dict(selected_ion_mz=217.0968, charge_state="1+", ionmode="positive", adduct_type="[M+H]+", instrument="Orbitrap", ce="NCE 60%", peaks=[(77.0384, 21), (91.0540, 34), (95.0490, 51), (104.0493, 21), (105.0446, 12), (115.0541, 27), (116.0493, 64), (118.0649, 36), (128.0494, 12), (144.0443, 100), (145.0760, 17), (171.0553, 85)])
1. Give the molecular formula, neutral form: C12H12N2O2
2. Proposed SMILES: CCn1ncc(C(=O)O)c1-c1ccccc1
3. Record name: 1-ethyl-5-phenyl-1H-pyrazole-4-carboxylic acid
